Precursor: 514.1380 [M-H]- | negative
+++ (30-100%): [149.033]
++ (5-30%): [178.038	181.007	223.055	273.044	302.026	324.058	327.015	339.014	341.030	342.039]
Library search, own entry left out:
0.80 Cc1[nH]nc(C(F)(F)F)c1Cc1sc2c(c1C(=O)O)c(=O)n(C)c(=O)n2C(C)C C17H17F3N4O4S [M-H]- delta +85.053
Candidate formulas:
C18H27FN9O2PS2 (+0.4 ppm), C21H24F3N5O5S (+0.5 ppm), C26H30ClN3O2S2 (-3.0 ppm), C18H25N7O9S (+3.6 ppm), C13H29ClF2N7O8P (-3.7 ppm); 222 CHNOPSFCl formulas within 5 ppm
Formula:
C21H24F3N5O5S
Groups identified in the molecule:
amide, alcohol, thiophene, pyrazole, pyrimidine, trifluoromethyl
Molecular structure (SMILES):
Cc1[nH]nc(C(F)(F)F)c1Cc1sc2c(c1C(=O)N1CC(C)(O)CO1)c(=O)n(C)c(=O)n2C(C)C
MS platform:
Orbitrap ID-X
CE:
NCE 60%
